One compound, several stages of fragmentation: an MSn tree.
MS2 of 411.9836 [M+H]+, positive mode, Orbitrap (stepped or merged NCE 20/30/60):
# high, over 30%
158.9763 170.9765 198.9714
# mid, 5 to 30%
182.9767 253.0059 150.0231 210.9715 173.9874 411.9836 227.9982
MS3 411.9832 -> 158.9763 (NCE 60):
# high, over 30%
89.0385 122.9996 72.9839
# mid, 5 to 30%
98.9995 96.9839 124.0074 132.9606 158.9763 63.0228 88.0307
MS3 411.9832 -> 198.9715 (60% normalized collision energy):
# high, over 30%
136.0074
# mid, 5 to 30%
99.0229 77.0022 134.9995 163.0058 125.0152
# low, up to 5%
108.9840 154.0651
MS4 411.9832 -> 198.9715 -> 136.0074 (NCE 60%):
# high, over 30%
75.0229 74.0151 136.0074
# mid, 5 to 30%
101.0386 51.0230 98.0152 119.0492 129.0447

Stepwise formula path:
C19H14Cl4NO+ -(C10H9Cl2N)-> C9H5Cl2O+ -(CClO)-> C8H5Cl+
1. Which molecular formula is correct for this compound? C19H13Cl4NO
2. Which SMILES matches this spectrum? O=C1C(=Cc2ccc(Cl)c(Cl)c2)CNCC1=Cc1ccc(Cl)c(Cl)c1
